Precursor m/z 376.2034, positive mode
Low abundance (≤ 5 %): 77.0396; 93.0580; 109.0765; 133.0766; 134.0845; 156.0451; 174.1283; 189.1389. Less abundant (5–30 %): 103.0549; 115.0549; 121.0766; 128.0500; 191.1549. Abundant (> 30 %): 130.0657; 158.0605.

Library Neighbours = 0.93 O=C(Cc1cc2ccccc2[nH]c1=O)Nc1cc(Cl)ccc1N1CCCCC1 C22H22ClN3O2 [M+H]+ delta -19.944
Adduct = [M+H]+
Formula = C23H25N3O2
Smiles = O=C(Cc1cc2ccccc2[nH]c1=O)Nc1cccc(N2CCCCCC2)c1
Name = N-[3-(azepan-1-yl)phenyl]-2-(2-oxo-1,2-dihydroquinolin-3-yl)acetamide
Instrument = Bruker timsTOF Pro 2
Collision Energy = 60 eV
